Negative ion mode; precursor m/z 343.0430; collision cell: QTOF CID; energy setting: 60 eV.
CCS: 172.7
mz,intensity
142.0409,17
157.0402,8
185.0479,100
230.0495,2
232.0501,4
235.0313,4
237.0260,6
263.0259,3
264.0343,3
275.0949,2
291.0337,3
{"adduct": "[M-H]-", "formula": "C16H13ClN4OS", "smiles": "CSc1ccc(Cl)c(C(=O)Nc2cccc(-c3nnc[nH]3)c2)c1"}
